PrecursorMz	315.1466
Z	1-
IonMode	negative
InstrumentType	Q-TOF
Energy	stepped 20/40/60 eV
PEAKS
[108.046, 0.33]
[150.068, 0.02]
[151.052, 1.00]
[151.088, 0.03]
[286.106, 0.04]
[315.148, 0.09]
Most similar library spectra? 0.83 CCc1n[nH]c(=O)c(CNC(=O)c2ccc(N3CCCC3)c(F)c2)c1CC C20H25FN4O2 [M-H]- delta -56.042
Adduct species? [M-H]-
If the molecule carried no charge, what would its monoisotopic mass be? 316.1535
Deduce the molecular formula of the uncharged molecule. C16H20N4O3
Which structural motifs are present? amide; pyridine
Putative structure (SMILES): CCc1n[nH]c(=O)c(CNC(=O)c2cc(C)cc(O)n2)c1CC
